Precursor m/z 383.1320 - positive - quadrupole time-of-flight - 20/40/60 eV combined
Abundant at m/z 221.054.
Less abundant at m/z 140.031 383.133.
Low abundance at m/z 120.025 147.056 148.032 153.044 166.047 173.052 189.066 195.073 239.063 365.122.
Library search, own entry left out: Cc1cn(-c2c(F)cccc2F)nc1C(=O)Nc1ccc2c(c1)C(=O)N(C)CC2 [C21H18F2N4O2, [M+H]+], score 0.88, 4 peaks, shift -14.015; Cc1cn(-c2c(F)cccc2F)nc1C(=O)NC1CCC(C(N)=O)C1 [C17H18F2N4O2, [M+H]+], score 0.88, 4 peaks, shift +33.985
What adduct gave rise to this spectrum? [M+H]+
Monoisotopic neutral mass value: 382.1241
Candidate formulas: C20H16F2N4O2 (+1.5 ppm), C14H26N2O6S2 (+3.9 ppm), C13H25F3O7S (-6.8 ppm), C11H20ClFN8O4 (-8.6 ppm); 140 CHNOPSFCl formulas within 10 ppm
State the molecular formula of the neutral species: C20H16F2N4O2
Fragment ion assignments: 221.054 C11H7F2N2O+; 189.066 C10H9N2O2+
Putative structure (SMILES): Cc1cn(-c2c(F)cccc2F)nc1C(=O)Nc1ccc2c(c1)CCC(=O)N2
